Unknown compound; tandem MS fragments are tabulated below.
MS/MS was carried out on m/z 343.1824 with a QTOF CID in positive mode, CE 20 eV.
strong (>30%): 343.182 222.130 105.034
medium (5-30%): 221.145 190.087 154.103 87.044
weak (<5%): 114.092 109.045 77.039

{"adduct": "[M+H]+", "formula": "C20H23FN2O2", "smiles": "CCN(Cc1cccc(F)c1)C(=O)CCCNC(=O)c1ccccc1"}
